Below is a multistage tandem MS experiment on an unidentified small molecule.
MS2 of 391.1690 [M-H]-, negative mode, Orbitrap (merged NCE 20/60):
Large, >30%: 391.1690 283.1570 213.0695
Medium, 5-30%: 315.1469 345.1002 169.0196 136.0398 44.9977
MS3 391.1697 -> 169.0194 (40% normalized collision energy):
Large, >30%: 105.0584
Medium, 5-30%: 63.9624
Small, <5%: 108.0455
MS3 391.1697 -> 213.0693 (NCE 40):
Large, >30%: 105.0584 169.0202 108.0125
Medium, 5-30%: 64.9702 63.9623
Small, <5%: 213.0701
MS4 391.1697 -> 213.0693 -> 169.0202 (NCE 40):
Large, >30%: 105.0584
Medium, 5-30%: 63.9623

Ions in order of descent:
C20H27N2O4S- -(C13H20NO2)-> C7H7NO2S-
C20H27N2O4S- -(C11H14O2)-> C9H13N2O2S- -(C2H6N)-> C7H7NO2S-
Q: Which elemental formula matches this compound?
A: C20H28N2O4S
Q: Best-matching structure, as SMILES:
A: Cc1ccc(S(=O)(=O)N(C)C)cc1NC(=O)C12CCC(C)(C(=O)C1)C2(C)C
